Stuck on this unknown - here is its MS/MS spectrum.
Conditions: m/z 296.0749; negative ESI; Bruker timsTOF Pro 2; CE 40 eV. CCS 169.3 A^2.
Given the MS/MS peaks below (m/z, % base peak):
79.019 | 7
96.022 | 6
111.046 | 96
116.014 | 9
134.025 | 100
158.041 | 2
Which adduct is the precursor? [M-H]-
Elemental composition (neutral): C14H13F2NO4
Give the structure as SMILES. COCc1ccc(C(=O)Nc2cccc(OC(F)F)c2)o1
